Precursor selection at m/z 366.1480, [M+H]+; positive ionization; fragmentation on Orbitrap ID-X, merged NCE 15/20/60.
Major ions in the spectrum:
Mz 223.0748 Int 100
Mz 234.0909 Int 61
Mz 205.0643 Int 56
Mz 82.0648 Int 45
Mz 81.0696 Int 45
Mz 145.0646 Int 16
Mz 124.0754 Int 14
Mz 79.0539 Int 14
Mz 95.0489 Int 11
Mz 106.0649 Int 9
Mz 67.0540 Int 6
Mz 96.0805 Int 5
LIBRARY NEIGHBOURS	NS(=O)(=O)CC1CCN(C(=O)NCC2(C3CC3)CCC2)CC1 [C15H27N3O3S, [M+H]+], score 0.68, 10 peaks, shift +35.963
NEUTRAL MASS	365.1409
CANDIDATE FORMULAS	C17H23N3O4S (-0.6 ppm), C25H19NO2 (-2.3 ppm), C20H22F3NS (-4.9 ppm); 44 CHNOPSFCl formulas within 5 ppm
FORMULA	C17H23N3O4S
PRECURSOR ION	C17H24N3O4S+
FRAGMENTS	234.0909 C8H16N3O3S+, 205.0643 C7H13N2O3S+, 145.0646 C10H9O+, 82.0648 C5H8N+, 81.0696 C6H9+
SMILES	N(Cc1c(C)oc2ccccc12)C(=O)N1CCC(CS(N)(=O)=O)CC1
